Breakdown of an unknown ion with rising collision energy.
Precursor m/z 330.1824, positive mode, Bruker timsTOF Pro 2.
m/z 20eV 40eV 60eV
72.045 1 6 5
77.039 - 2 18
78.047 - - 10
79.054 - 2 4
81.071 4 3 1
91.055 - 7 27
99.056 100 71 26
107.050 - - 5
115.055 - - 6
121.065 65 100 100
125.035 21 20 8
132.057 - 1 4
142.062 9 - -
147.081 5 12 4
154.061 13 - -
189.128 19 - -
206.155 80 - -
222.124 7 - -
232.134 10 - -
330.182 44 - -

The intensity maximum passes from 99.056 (C4H7N2O+) at low energy to 121.065 (C8H9O+) at high energy.
Selected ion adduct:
[M+H]+
Composition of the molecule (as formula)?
C18H23N3O3
Elucidated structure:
c1cc(C2CCCCCN2C(=O)Nc2cc(C)on2)ccc1OC
